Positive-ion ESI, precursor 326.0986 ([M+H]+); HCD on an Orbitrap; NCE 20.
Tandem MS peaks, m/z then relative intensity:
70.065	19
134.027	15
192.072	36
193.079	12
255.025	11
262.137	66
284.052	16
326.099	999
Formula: C14H19N3O2S2
Name: 1-PROPYL-5-[5-(PYRROLIDINE-1-SULFONYL)THIOPHEN-3-YL]-1H-PYRAZOLE
Smiles: CCCn1nccc1-c1csc(S(=O)(=O)N2CCCC2)c1
